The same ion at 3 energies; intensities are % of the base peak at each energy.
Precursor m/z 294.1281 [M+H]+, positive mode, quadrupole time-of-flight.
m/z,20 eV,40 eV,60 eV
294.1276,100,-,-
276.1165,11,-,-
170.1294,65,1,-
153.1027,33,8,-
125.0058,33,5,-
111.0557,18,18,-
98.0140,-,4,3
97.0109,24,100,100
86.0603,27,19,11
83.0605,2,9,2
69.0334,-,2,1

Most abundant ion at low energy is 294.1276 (C14H20N3O2S+); at high energy it is 97.0109 (C5H5S+).
- Dominant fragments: 276.1165 C14H18N3OS+; 170.1294 C8H16N3O+; 153.1027 C8H13N2O+; 125.0058 C6H5OS+; 111.0557 C5H7N2O+; 97.0109 C5H5S+; 86.0603 C4H8NO+
- Determine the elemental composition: C14H19N3O2S
- Structure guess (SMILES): CC(C)c1noc(CCCNC(=O)Cc2cccs2)n1
